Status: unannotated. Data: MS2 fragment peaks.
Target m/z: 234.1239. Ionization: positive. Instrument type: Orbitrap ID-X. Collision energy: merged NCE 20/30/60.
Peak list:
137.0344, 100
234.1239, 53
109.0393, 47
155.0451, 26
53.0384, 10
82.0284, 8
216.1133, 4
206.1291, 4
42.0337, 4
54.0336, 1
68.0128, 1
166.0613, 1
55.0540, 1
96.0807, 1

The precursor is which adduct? [M+H-H2O]+
So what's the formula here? C12H17N3O3
Which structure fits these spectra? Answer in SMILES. CC1CCN(C(=O)c2c(C(=O)O)cnn2C)CC1
